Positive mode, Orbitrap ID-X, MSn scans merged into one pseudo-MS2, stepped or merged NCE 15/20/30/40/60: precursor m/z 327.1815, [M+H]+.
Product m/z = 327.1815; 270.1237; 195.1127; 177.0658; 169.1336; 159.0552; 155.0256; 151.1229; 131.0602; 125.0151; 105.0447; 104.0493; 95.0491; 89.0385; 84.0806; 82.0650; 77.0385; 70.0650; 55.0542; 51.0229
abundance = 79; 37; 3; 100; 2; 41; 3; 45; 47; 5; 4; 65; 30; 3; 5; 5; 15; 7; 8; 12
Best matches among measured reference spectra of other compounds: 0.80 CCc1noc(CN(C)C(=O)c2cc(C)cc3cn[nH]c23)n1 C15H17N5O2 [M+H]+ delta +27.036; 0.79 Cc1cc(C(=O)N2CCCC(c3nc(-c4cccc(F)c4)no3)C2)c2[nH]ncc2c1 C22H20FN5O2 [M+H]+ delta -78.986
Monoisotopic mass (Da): 326.1743
Formula: C18H22N4O2
Assign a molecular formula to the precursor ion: C18H23N4O2+
Any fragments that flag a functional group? 84.0806 = tetrahydropyridinium (piperidine type); 77.0385 = phenyl
Sum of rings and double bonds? 10
Resolved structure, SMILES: Cc1cc(C(=O)N2CCCC(C(=O)NC3CC3)C2)c2[nH]ncc2c1
